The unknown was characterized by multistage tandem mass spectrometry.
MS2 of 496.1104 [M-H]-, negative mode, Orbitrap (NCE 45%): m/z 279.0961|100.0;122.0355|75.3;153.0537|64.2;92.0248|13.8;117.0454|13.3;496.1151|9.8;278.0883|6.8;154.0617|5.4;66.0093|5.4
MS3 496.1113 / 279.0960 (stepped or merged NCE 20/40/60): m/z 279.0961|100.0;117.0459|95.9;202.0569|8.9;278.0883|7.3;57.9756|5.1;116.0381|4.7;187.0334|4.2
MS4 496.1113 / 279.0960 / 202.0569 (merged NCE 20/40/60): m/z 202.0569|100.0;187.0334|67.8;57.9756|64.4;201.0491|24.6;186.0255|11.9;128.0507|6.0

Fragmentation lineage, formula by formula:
C23H22N5O4S2-, minus C6H7N3O4S gives C17H15N2S-, minus C6H5 gives C11H10N2S-
{"formula": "C23H23N5O4S2", "smiles": "CCc1ccc(-c2csc(Nc3ccc(S(=O)(=O)Nc4cc(OC)nc(OC)n4)cc3)n2)cc1"}
